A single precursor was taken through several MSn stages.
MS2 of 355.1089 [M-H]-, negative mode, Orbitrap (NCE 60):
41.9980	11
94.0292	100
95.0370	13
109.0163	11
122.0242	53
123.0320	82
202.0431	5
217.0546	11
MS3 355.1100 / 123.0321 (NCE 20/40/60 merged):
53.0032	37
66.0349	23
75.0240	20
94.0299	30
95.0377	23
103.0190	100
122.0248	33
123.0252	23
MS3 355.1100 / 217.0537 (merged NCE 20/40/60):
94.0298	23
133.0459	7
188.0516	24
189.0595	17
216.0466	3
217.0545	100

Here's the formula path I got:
C19H16FN2O4-, minus C13H11FNO2 gives C6H5NO2-
FORMULA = C19H17FN2O4
SMILES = Cn1cc(OCc2ccc(F)cc2)c(=O)cc1C(=O)NCc1ccco1
